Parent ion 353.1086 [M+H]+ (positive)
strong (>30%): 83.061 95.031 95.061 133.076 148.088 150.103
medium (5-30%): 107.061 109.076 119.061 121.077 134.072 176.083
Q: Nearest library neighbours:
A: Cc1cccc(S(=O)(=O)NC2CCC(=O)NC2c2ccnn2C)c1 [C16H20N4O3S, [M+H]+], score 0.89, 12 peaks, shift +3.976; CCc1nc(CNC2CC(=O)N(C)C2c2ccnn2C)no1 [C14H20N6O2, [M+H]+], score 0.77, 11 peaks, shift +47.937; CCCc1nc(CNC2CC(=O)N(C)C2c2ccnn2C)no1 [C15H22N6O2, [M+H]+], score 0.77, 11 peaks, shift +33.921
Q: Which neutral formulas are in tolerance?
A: C10H20F4N4OS2 (-0.4 ppm), C12H24ClF2O5P (-1.3 ppm), C9H16F4N4O6 (+2.1 ppm), C15H17FN4O3S (+2.2 ppm); 109 CHNOPSFCl formulas within 10 ppm
Q: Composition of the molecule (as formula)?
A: C15H17FN4O3S
Q: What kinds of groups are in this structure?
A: lactam; sulfonamide; benzene ring; pyrazole; aryl fluoride
Q: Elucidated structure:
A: Cn1nccc1C1NC(=O)CCC1NS(=O)(=O)c1ccccc1F
Q: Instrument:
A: Bruker timsTOF Pro 2
Q: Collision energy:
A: 60 eV
Q: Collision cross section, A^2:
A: 176.2
